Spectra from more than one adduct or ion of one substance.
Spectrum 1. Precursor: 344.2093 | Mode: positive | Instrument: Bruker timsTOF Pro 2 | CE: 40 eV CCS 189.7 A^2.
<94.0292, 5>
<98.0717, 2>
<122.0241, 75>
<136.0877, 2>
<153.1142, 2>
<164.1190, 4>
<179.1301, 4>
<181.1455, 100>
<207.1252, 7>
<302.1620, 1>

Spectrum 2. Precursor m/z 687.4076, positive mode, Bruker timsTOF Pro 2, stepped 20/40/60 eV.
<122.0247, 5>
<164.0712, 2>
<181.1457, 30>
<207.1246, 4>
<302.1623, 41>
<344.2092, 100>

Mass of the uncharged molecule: 343.2020 from 344.2093 as [M+H]+; 343.2002 from 687.4076 as [2M+H]+.
Formula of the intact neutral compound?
C18H25N5O2
Annotate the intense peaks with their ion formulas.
from the [2M+H]+ precursor, 344.2092 C18H26N5O2+, 302.1623 C15H20N5O2+, 207.1246 C10H15N4O+, 181.1457 C9H17N4+, 122.0247 C6H4NO2+
Putative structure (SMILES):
CCn1cnnc1C1CCN(C(=O)c2ccc(OC(C)C)nc2)CC1
